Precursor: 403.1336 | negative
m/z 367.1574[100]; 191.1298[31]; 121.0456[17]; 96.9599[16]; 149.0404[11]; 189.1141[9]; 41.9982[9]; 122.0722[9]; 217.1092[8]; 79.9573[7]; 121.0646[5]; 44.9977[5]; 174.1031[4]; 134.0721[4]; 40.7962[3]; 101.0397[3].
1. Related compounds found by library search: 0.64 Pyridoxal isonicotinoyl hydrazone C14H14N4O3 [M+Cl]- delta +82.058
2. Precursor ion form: [M+Cl]-
3. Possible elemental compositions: C12H22F6N4O2 (-1.3 ppm), C20H21FN4O2 (-1.8 ppm), C14H26ClF5N2O (-3.2 ppm), C13H26FN4O5P (+4.7 ppm), C18H20F4N4 (+4.9 ppm); 38 CHNOPSFCl formulas within 5 ppm
4. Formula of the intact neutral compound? C20H21FN4O2
5. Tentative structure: Cc1c(C(=O)N2CCCC(c3n[nH]c(C4CC4)n3)C2)oc2ccc(F)cc12
6. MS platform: Orbitrap ID-X, MSn scans merged into one pseudo-MS2
7. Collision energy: NCE 15/20/40/60 merged
